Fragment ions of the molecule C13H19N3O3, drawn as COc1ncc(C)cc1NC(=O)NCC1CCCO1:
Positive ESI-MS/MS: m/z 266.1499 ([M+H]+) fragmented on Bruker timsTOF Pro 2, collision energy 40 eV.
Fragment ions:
85.0653 : 37 [C5H9O+]; 94.0532 : 24 [C5H6N2+]; 95.0612 : 51 [C5H7N2+]; 96.0685 : 76 [C5H8N2+]; 105.0452 : 46 [C6H5N2+]; 106.0525 : 33 [C6H6N2+]; 109.0768 : 26 [C6H9N2+]; 124.0636 : 547 [C6H8N2O+]; 133.0400 : 42 [C7H5N2O+]; 137.0715 : 42 [C7H9N2O+]; 139.0876 : 53 [C7H11N2O+]; 150.0429 : 999 [C7H6N2O2+]; 165.0665 : 699 [C8H9N2O2+].
